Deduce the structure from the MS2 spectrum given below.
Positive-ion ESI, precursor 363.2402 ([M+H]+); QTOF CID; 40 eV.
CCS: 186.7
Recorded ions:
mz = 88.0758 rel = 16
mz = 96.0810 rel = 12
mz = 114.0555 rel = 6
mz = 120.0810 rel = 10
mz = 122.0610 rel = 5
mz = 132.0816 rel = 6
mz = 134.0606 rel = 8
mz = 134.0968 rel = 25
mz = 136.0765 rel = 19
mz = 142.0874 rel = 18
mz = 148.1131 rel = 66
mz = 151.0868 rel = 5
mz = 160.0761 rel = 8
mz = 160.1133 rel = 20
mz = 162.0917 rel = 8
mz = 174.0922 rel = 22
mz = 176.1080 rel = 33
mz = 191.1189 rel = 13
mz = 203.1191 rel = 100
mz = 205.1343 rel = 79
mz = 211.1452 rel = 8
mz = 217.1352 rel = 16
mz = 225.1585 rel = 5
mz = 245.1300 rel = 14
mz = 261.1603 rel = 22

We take [M+H]+, so the intact neutral weighs 363.2402 - 1.0073 = 362.2329 Da.
Even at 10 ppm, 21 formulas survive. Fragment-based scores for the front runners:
C19H30N4O3 +3.1 ppm, 100%
C17H27FN8 -3.7 ppm, 91%
C24H30N2O -8.0 ppm, 86%
m/z 142.0874 is explained by C19H30N4O3 as C7H12NO2+; no subformula of C17H27FN8 matches it.
Of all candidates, C19H30N4O3 explains the product ions best (+3.1 ppm, RDBE 7).
Fragment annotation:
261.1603 C15H21N2O2+, loss of C4H10N2O
205.1343 C12H17N2O+, loss of C7H14N2O2
203.1191 C12H15N2O+, loss of C7H16N2O2
176.1080 C11H14NO+, loss of C8H17N3O2
174.0922 C11H12NO+, loss of C8H19N3O2
148.1131 C10H14N+, loss of C9H17N3O3
134.0968 C9H12N+, loss of C10H19N3O3
Each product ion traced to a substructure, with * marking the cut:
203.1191 *CN1CCCCC1c1ccc(C(*)=O)n1C
Formula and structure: C19H30N4O3; CNC(=O)c1ccc(C2CCCCN2CCC(=O)N2CCOCC2)n1C
